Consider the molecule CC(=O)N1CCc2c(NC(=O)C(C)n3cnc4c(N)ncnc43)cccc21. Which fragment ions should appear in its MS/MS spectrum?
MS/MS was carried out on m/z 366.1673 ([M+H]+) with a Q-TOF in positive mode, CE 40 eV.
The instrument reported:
mz_values: [135.067, 136.062, 145.052, 161.108, 162.078, 189.103, 324.157]
intensity_values: [2, 26, 5, 7, 100, 10, 5]
CCS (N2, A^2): 189.7
